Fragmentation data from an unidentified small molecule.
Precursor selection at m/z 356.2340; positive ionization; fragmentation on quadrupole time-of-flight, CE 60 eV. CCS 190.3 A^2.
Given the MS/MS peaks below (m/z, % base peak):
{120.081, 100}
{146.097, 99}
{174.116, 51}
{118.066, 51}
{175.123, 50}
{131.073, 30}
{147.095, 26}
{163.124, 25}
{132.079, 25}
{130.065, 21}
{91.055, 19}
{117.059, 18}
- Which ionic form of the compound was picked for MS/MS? [M+H]+
- Which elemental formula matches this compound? C21H29N3O2
- Elucidated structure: O=C(NCc1ccccc1N1CCN(C(C)=O)CC1)C1CC12CCCC2
- Name: N-{[2-(4-acetylpiperazin-1-yl)phenyl]methyl}spiro[2.4]heptane-1-carboxamide
